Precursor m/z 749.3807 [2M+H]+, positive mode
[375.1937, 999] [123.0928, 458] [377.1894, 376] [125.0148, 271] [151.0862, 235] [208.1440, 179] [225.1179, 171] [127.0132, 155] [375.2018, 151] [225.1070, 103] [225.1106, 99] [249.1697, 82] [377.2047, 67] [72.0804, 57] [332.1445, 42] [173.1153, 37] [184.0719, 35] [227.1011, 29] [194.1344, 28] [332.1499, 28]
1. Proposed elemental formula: C20H27ClN4O
2. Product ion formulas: 249.1697 C13H21N4O+; 208.1440 C11H18N3O+; 151.0862 C8H11N2O+; 125.0148 C7H6Cl+; 123.0928 C7H11N2+; 72.0804 C4H10N+
3. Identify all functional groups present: amide, tertiary amine, benzene ring, pyrazole, aryl chloride
4. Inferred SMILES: Cc1nn(C)c(C)c1CC(=O)N1CCCN(Cc2ccc(Cl)cc2)CC1
5. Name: 1-{4-[(4-chlorophenyl)methyl]-1,4-diazepan-1-yl}-2-(1,3,5-trimethyl-1H-pyrazol-4-yl)ethan-1-one
6. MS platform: Bruker timsTOF Pro 2
7. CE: 60 eV
8. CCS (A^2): 267.3
